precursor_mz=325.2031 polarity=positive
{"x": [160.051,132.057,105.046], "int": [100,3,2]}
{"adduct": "[M+H]+", "neutral_mass": "324.1950", "candidate_formulas": "C11H26ClFN8 (+1.6 ppm), C19H24N4O (+2.5 ppm), C14H24F4N4 (+6.5 ppm); 24 CHNOPSFCl formulas within 10 ppm", "formula": "C19H24N4O", "precursor_ion": "C19H25N4O+", "fragments": "160.051 C8H6N3O+", "smiles": "Cc1ccn2ncc(C(=O)N(CC3CC4C=CC3C4)C(C)C)c2n1", "instrument": "Bruker timsTOF Pro 2", "collision_energy": "40 eV", "ccs": "180.3"}
